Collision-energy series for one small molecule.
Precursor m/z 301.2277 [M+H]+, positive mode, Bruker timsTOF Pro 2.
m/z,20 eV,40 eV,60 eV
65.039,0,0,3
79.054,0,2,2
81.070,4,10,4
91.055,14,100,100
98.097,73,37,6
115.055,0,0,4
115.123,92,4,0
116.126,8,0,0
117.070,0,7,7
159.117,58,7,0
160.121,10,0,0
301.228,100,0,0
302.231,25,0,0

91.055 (C7H7+) becomes the base peak at high energy, while 301.228 (C19H29N2O+) holds that role at low energy.
Which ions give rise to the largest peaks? 159.117 C12H15+; 115.123 C6H15N2+; 98.097 C6H12N+; 91.055 C7H7+; 81.070 C6H9+
What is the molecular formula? C19H28N2O
Please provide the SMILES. c1cccc(C2CCC(C(=O)N3CCC(N)CC3C)CC2)c1
